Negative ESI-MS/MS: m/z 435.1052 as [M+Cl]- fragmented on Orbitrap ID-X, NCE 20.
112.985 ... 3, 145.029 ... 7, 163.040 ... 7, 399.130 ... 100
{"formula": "C18H24O10", "precursor_ion": "C18H24ClO10-", "neutral_losses": "ClH (hydrogen chloride) to 399.130", "diagnostic_ions": "163.040 = coumarate", "class": "Glycerolipids", "name": "Regaloside H", "smiles": "O=C(C=Cc1ccc(O)cc1)OC(CO)COC1OC(CO)C(O)C(O)C1O", "reported_from": "Lilium pensylvanicum, Lilium mackliniae and 1 more"}
